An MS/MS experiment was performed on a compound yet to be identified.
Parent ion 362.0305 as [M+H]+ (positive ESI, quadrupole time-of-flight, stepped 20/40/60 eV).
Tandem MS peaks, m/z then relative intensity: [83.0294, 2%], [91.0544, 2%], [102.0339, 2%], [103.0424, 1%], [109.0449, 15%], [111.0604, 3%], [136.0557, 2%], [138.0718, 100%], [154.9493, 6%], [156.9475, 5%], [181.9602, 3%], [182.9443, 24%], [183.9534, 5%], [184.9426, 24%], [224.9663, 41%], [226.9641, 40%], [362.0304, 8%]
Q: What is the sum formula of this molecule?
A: C16H13BrFN3O
Q: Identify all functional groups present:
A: aniline nitrogen, benzene ring, aryl fluoride, aryl bromide
Q: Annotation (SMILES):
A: Cc1ccc(F)cc1NCc1nnc(-c2ccccc2Br)o1
